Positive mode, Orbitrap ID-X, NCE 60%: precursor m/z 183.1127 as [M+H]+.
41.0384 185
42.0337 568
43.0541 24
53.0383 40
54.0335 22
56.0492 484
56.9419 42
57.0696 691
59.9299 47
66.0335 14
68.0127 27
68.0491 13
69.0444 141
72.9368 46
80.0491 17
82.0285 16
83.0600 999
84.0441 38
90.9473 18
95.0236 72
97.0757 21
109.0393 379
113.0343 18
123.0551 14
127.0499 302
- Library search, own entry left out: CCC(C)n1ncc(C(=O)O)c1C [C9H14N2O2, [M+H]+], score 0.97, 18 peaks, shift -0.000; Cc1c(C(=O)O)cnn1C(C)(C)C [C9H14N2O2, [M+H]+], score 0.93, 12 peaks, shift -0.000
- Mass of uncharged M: 182.1055
- Chemical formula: C9H14N2O2
- The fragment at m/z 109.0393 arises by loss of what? C4H10O
- Groups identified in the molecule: carboxylic acid; pyrazole
- Can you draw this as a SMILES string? Cc1nn(C(C)(C)C)cc1C(=O)O
